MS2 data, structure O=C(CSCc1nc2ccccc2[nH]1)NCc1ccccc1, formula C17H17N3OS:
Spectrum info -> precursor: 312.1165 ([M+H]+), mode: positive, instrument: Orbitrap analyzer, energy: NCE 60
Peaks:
m/z,abundance
163.0324,1000
131.0601,244
132.0679,209
119.0601,174
91.0539,126
177.0480,22
